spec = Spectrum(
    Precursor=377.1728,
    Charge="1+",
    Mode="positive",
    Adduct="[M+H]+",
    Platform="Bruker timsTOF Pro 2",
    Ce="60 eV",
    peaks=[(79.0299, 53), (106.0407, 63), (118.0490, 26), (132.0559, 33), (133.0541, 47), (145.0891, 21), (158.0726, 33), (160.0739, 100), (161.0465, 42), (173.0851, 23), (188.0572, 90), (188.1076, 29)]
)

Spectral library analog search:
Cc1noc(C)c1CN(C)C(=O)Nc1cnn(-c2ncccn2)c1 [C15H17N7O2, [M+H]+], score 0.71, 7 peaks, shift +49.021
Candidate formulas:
C13H26F2N2O8 (-0.5 ppm), C16H31ClF2O3S (+1.3 ppm), C20H20N6O2 (+2.0 ppm); 93 CHNOPSFCl formulas within 10 ppm
Assigned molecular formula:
C20H20N6O2
Product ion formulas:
188.0572 C8H6N5O+; 133.0541 C8H7NO+; 79.0299 C4H3N2+
SMILES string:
COc1ccc2c(c1)C1(CC1)CN(C(=O)Nc1cnn(-c3ncccn3)c1)C2
